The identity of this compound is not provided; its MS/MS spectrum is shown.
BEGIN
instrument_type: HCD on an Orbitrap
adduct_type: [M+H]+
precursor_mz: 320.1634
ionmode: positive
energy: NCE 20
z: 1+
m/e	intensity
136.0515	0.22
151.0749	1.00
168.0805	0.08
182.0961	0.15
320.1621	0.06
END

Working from [M+H]+: M = 320.1634 - 1.0073 = 319.1561 Da.
Tolerance 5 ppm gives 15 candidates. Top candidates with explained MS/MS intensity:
C13H25N3O4S -1.4 ppm, 84%
C11H19F2N7O2 -2.2 ppm, 100%
C21H21NO2 -3.5 ppm, 100%
C12H23FN5O2P -3.8 ppm, 100%
Rather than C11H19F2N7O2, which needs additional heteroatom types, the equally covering C21H21NO2 is selected (-3.5 ppm, RDBE 12).
MS2 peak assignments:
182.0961 C13H12N+, loss of C8H10O2
168.0805 C12H10N+, loss of C9H12O2
151.0749 C9H11O2+, loss of C12H11N
136.0515 C8H8O2+, loss of C13H14N
Substructure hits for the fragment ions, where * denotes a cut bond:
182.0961 *CNc1ccc2c3c(cccc13)CC2
168.0805 *Nc1ccc2c3c(cccc13)CC2
151.0749 *Cc1cccc(OC)c1OC
136.0515 *c1cccc(OC)c1OC
Everything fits COc1cccc(CNc2ccc3c4c(cccc24)CC3)c1OC, a C21H21NO2 molecule.
